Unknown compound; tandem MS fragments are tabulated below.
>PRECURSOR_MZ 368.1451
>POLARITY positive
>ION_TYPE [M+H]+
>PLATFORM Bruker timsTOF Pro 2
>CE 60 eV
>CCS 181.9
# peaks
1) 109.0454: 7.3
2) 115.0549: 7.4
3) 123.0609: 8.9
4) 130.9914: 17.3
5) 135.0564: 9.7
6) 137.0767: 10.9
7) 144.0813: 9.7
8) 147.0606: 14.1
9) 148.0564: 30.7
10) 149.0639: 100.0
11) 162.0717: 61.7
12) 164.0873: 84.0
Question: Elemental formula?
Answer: C17H22FN3O3S
Question: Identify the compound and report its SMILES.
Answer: Cc1cc(C2CN(S(=O)(=O)c3cn(C(C)C)cn3)CCO2)ccc1F
